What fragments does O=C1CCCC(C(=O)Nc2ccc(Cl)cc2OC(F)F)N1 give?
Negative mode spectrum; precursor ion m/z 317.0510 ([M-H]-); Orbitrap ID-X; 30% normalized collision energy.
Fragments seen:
large (30-100%): 267.0537, 151.9903 | medium (5-30%): 167.9852, 142.0060, 317.0506 | small (0-5%): 249.0432, 96.0450, 108.0450
